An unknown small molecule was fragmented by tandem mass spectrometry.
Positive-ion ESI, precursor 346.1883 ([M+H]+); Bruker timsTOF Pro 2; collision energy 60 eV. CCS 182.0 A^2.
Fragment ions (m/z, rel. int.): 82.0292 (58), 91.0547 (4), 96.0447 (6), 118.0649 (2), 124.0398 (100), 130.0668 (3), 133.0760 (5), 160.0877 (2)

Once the [M+H]+ adduct is accounted for, M = 346.1883 - 1.0073 = 345.1810 Da.
Considering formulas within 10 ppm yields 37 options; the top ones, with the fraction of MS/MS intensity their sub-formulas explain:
C14H24FN5O4 -0.6 ppm, 100%
C17H23N5O3 +2.7 ppm, 100%
C11H24N9O2P +5.7 ppm, 100%
Result: C17H23N5O3 (+2.7 ppm, RDBE 9). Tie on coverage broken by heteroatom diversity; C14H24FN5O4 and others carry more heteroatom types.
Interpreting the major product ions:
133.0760 C8H9N2+, loss of C9H15N3O3
124.0398 C6H6NO2+, loss of C11H18N4O
96.0447 C5H6NO+, loss of C12H18N4O2
91.0547 C7H7+, loss of C10H17N5O3
82.0292 C4H4NO+, loss of C13H20N4O2
Substructure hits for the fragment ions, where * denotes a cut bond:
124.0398 *C(=O)c1nc(C)oc1C
96.0447 *c1nc(C)oc1C
Structure: c1(COC)n[nH]c(C2CN(C(=O)c3nc(C)oc3C)CC2C2CC2)n1 (C17H23N5O3).
